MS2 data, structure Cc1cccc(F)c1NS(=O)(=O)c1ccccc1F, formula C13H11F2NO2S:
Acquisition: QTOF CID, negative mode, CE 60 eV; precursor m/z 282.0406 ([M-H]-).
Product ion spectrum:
197.0645: 7; 162.0346: 9; 124.0564: 100 <C7H7FN->; 118.0287: 9; 95.0305: 11 <C6H4F->
